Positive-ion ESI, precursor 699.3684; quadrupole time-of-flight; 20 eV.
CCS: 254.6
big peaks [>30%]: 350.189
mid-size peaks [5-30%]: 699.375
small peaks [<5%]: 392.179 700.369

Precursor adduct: [2M+H]+. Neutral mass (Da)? 349.1802. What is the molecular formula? C18H24FN3O3.
